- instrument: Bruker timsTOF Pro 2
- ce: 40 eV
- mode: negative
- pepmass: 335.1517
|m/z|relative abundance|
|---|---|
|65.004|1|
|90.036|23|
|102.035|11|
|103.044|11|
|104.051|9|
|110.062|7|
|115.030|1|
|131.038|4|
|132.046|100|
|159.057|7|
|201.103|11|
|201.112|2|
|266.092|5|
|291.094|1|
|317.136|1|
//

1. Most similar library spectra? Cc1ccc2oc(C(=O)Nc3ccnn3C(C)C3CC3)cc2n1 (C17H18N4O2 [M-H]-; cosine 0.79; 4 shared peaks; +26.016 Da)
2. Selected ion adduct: [M-H]-
3. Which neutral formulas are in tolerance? C19H20N4O2 (+1.0 ppm), C16H21FN4O3 (-2.4 ppm), C15H26ClFN2O3 (-7.8 ppm); 45 CHNOPSFCl formulas within 10 ppm
4. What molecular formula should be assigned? C19H20N4O2
5. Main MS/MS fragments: 201.103 C12H13N2O-; 159.057 C9H7N2O-; 90.036 C6H4N-
6. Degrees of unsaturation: 12
7. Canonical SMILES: CCCc1noc2nc(C3CC3)cc(C(=O)Nc3ncccc3C)c12
